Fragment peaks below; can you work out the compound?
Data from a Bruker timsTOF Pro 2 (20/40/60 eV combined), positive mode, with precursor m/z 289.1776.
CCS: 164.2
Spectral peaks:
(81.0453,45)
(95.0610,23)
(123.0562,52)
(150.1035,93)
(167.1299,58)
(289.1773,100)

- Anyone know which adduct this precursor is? [M+H]+
- Neutral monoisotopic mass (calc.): 288.1699
- Assign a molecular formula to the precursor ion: C14H21N6O+
- Which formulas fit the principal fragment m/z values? 167.1299 C8H15N4+; 150.1035 C8H12N3+; 123.0562 C6H7N2O+
- Write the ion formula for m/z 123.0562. C6H7N2O+
- Fragment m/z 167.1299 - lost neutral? C6H6N2O
- Elemental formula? C14H20N6O
- Unsaturation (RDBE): 8
- What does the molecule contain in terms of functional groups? amide, imidazole
- Candidate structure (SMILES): CCc1nc2n(n1)CCCC2NC(=O)CCc1c[nH]cn1
- Chemical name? N-{2-ethyl-5H,6H,7H,8H-[1,2,4]triazolo[1,5-a]pyridin-8-yl}-3-(1H-imidazol-4-yl)propanamide
